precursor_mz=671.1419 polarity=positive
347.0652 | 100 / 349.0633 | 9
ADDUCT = [2M+Na]+
FORMULA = C12H15F3N2O3S
INSTRUMENT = Bruker timsTOF Pro 2
COLLISION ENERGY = 20 eV
CCS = 235.3
